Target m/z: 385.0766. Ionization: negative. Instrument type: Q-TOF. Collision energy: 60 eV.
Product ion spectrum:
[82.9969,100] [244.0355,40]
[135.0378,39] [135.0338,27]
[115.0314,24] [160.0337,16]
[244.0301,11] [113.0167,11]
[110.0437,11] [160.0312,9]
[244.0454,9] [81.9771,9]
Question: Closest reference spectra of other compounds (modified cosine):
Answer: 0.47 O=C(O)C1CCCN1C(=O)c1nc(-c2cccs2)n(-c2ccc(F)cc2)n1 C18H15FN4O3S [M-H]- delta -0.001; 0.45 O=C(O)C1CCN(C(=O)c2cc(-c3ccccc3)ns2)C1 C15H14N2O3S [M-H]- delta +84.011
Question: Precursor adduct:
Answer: [M-H]-
Question: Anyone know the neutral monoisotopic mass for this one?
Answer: 386.0849
Question: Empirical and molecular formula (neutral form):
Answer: C18H15FN4O3S
Question: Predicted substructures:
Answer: carboxylic acid, amide, benzene ring, pyrrolidine, thiophene, aryl fluoride
Question: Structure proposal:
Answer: c1(F)cccc(-n2nc(C(=O)N3CCCC3C(=O)O)nc2-c2cccs2)c1
